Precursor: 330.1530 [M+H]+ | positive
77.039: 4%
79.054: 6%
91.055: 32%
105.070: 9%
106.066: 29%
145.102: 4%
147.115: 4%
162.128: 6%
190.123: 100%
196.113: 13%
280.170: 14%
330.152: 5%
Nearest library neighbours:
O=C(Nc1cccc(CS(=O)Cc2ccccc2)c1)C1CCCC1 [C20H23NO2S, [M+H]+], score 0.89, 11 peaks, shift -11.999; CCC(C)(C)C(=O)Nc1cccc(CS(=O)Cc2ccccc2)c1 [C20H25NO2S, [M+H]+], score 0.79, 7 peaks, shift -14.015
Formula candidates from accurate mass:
C13H22F3NO5 (+2.2 ppm), C19H23NO2S (+2.4 ppm), C10H24ClN5O5 (-2.7 ppm), C9H21F2N7O2S (+3.6 ppm); 44 CHNOPSFCl formulas within 10 ppm
Q: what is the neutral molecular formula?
C19H23NO2S
Major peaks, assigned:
190.123 C12H16NO+; 162.128 C11H16N+; 106.066 C7H8N+; 91.055 C7H7+; 79.054 C6H7+; 77.039 C6H5+
RDBE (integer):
9
Deduced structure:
CCC(C)C(=O)Nc1cccc(CS(=O)Cc2ccccc2)c1
Instrument:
Bruker timsTOF Pro 2
Collision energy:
20/40/60 eV combined
Collision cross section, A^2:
178.9
